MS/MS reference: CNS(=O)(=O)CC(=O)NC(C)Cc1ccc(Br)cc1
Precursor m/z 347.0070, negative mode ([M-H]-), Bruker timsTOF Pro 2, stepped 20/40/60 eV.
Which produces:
mz: [63.9621, 78.9862, 92.9891, 108.0125, 151.0182, 347.0072]
rel: [0.052, 0.198, 0.341, 1.000, 0.024, 0.123]
label: ["O2S-", "CH3O2S-", "CH3NO2S-", "C2H6NO2S-", "C3H7N2O3S-", "C12H16BrN2O3S-"]
Collision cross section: 169.7
